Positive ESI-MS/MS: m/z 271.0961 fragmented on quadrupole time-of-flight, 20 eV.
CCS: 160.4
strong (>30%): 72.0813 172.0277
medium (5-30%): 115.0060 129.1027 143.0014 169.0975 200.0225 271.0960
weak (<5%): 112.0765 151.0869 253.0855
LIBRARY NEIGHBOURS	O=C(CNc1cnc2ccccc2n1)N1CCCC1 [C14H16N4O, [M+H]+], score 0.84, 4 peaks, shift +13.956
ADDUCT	[M+H]+
NEUTRAL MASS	270.0884
FORMULA	C11H15ClN4O2
RDBE	6
SMILES	O=C(Cn1cc(Cl)cn1)NCC(=O)N1CCCC1
NAME	2-(4-chloro-1H-pyrazol-1-yl)-N-[2-oxo-2-(pyrrolidin-1-yl)ethyl]acetamide
